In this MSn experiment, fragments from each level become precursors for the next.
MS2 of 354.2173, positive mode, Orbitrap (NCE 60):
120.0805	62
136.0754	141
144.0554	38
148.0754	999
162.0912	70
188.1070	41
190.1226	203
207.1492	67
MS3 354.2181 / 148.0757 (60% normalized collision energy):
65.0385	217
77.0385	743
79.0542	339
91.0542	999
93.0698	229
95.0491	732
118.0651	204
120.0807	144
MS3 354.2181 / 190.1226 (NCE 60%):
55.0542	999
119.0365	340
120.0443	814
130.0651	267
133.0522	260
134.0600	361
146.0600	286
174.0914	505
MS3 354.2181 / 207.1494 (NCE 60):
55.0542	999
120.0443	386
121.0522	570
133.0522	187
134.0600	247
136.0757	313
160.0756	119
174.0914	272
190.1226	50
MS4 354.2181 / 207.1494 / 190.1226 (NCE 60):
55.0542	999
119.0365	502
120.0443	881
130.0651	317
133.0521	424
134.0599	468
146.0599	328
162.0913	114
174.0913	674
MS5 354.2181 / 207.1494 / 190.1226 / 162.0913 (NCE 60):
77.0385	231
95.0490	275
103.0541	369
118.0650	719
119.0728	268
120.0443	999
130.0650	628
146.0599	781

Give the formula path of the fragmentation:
C21H28N3O2+, minus C12H18N2O gives C9H10NO+
C21H28N3O2+, minus C9H12N2O gives C12H16NO+
C21H28N3O2+, minus C9H9NO gives C12H19N2O+, minus H3N gives C12H16NO+, minus C2H4 gives C10H12NO+
- Selected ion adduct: [M+H]+
- Give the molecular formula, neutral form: C21H27N3O2
- 2D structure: COc1ccccc1N1CCC(CNC(=O)c2cc3c([nH]2)CCCC3)C1
